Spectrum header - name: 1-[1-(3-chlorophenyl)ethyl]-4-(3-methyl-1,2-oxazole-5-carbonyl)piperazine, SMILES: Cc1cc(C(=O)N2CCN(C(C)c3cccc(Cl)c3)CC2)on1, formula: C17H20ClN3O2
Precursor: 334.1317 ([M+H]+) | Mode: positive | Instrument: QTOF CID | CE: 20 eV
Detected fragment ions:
Peak m/z | 196.109 | 139.032 | 153.067 | 334.133
int | 100 | 36 | 8 | 6
annotation | C9H14N3O2+ | C8H8Cl+ | C7H9N2O2+ | C17H21ClN3O2+
Ion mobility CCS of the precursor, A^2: 185.5
